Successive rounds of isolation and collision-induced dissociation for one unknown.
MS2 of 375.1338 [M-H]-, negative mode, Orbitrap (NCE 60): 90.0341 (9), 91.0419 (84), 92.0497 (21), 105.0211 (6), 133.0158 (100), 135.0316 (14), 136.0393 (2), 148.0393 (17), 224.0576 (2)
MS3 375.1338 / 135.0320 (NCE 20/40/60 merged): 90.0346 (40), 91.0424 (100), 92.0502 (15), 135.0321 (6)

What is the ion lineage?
C22H19N2O4-, minus C15H14NO2 gives C7H5NO2-
Formula: C22H20N2O4. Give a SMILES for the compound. COc1cccc(C=NNc2ccccc2C(=O)O)c1OCc1ccccc1.
